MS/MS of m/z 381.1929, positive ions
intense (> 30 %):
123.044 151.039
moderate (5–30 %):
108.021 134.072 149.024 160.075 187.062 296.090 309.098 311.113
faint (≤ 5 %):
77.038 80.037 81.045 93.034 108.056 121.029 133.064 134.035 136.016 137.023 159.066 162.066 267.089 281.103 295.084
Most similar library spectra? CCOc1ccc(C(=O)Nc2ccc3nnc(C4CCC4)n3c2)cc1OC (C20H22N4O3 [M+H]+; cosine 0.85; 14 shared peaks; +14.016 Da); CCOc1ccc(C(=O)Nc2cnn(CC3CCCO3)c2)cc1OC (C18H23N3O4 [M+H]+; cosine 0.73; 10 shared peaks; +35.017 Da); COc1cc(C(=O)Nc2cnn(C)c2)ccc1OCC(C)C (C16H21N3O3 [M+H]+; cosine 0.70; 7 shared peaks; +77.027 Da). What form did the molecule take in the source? [M+H]+. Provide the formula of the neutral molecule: C21H24N4O3. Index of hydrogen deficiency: 12. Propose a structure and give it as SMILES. COc1cc(C(=O)Nc2ccc3nnc(C4CCC4)n3c2)ccc1OC(C)C. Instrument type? Bruker timsTOF Pro 2. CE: 60 eV. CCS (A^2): 206.1.
